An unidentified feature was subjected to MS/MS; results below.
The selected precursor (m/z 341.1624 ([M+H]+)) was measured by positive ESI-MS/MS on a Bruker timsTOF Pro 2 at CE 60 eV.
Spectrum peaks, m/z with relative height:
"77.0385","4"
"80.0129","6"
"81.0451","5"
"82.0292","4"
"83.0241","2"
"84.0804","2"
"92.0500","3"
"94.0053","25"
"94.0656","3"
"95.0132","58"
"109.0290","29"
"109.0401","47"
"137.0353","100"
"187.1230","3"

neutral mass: 340.1535
precursor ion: C18H21N4O3+
fragments: 187.1230 C12H15N2+; 137.0353 C6H5N2O2+; 109.0401 C5H5N2O+; 92.0500 C6H6N+; 82.0292 C4H4NO+; 81.0451 C4H5N2+; 80.0129 C4H2NO+; 77.0385 C6H5+
diagnostic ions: 84.0804 = tetrahydropyridinium (piperidine type), 77.0385 = phenyl
formula: C18H20N4O3
rdbe: 11
groups: amide, benzene ring, piperidine
smiles: Cn1nc(C(=O)N2CCCC(C(=O)Nc3ccccc3)C2)ccc1=O
